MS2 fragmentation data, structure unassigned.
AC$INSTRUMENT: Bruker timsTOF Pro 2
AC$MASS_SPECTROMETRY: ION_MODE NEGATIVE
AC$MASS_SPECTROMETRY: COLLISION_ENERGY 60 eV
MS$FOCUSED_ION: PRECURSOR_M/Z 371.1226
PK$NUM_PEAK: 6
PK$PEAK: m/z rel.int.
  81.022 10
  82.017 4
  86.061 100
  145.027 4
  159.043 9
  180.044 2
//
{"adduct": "[M-H]-", "formula": "C17H19F3N2O4", "smiles": "CC(C)(C(=O)O)C(=O)NC1CC(=O)N(Cc2ccccc2C(F)(F)F)C1"}
